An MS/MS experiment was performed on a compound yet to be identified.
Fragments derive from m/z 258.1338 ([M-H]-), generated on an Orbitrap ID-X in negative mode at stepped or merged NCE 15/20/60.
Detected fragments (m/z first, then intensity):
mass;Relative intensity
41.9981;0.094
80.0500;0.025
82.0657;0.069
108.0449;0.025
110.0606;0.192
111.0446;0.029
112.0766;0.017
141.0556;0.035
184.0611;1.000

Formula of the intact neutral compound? C12H21NO5. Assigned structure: CC(C)(C)OC(=O)NC(C(=O)O)C1CCOCC1.
